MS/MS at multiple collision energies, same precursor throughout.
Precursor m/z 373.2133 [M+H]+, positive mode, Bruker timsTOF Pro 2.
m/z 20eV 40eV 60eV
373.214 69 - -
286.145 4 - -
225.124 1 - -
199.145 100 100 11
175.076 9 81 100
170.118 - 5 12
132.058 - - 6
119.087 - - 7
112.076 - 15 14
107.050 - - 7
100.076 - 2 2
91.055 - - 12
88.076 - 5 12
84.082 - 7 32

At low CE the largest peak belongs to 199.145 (C10H19N2O2+); by high CE, 175.076 (C11H11O2+) is largest.
Assign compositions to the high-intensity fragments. 199.145 C10H19N2O2+; 175.076 C11H11O2+; 170.118 C9H16NO2+; 112.076 C6H10NO+; 91.055 C7H7+; 88.076 C4H10NO+; 84.082 C5H10N+
Best-fit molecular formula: C21H28N2O4
Enter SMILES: O=C(c1cc2c(cc1O)CCCC2)N1CCCC(C(=O)N2CCOCC2)C1
